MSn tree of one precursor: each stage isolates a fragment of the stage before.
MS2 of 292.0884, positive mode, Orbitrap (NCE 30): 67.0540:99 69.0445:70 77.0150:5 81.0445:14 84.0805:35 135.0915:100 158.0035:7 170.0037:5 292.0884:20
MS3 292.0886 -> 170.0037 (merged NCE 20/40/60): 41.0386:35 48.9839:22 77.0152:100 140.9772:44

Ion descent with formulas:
C11H19ClN3O2S+ -(C7H10N2)-> C4H9ClNO2S+
Ionized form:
[M+H]+
Molecular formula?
C11H18ClN3O2S
Output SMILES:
O=S(=O)(CCCCl)NC1CC(Cn2cccn2)C1
